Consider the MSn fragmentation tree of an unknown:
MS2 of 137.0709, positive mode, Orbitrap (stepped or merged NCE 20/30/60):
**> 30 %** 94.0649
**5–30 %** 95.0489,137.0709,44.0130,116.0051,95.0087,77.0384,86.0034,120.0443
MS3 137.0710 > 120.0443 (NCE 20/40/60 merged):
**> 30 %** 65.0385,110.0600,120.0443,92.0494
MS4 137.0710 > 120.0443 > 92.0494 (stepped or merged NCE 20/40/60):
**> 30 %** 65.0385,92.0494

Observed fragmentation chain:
C7H9N2O+ -(H3N)-> C7H6NO+ -(CO)-> C6H6N+
Name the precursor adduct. [M+H]+
Molecular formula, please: C7H8N2O
Identify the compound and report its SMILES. NC(=O)c1cccc(N)c1
Q: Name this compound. 3-aminobenzamide
